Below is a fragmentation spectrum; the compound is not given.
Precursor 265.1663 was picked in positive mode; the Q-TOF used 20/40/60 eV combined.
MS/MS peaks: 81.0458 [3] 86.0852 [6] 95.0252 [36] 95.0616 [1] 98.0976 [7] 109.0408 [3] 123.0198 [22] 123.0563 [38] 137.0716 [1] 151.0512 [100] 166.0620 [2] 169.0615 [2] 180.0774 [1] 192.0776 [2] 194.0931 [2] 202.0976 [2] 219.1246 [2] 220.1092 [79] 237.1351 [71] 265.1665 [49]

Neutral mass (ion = [M+H]+): 265.1663 - 1.0073 = 264.1590 Da.
7 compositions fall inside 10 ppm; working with C13H20N4O2 (+1.5 ppm; RDBE 6).
Taking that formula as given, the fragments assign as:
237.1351 C11H17N4O2+, loss of ethylene (C2H4)
220.1092 C11H14N3O2+, loss of dimethylamine or ethylamine (C2H7N)
151.0512 C7H7N2O2+, loss of C6H14N2
123.0563 C6H7N2O+, loss of C7H14N2O
95.0252 C4H3N2O+, loss of C9H18N2O
Likely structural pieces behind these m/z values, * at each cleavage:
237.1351 *Oc1cnc(C(=O)N2CCC(N(C)C)C2)cn1
220.1092 *C1CCN(C(=O)c2cnc(OCC)cn2)C1
151.0512 *C(=O)c1cnc(OCC)cn1
123.0563 *c1cnc(OCC)cn1
In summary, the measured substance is CCOc1cnc(C(=O)N2CCC(N(C)C)C2)cn1, of composition C13H20N4O2.
Note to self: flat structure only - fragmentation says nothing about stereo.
